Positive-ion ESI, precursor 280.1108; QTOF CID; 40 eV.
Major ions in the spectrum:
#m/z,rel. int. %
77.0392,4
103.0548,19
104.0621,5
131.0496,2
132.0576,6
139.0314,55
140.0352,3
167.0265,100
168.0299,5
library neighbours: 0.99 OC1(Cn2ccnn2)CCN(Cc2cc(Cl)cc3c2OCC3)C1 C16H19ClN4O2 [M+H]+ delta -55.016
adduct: [M+H]+
formula: C15H18ClNO2
precursor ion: C15H19ClNO2+
diagnostic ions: 77.0392 = phenyl
groups: amide; benzene ring; aryl chloride
smiles: O=C(CC1CCC1)NCc1cc(Cl)cc2c1OCC2
